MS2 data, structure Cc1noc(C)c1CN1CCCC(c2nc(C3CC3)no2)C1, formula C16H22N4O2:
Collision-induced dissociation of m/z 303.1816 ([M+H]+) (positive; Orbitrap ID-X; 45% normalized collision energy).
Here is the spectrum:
43.0178 / 5 | 68.0493 / 100 = C4H6N+ | 84.0806 / 8 = C5H10N+ | 106.0650 / 22 | 110.0598 / 82 = C6H8NO+ | 112.0754 / 5 = C6H10NO+ | 176.1183 / 27 = C10H14N3+ | 194.1293 / 9 = C10H16N3O+ | 303.1824 / 25 = C16H23N4O2+
